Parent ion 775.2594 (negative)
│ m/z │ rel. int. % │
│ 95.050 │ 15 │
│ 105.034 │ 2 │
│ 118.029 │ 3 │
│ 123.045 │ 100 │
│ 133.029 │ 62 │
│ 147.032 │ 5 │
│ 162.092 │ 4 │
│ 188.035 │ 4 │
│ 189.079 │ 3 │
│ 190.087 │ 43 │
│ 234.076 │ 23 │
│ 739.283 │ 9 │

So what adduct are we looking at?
[M+Cl]-
Formula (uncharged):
C37H48N4O8S2
Key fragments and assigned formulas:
739.283 C37H47N4O8S2-; 190.087 C11H12NO2-; 162.092 C10H12NO-; 118.029 C7H4NO-; 95.050 C6H7O-
What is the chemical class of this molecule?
Amino acids, peptides, and analogues
Which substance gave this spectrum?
Odevixibat
Elucidated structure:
CCCCC1(CCCC)CN(c2ccccc2)c2cc(SC)c(OCC(=O)NC(C(=O)NC(CC)C(=O)O)c3ccc(O)cc3)cc2S(=O)(=O)N1
MS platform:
Orbitrap ID-X, MSn scans merged into one pseudo-MS2
CE:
NCE 15/20/40/60 merged
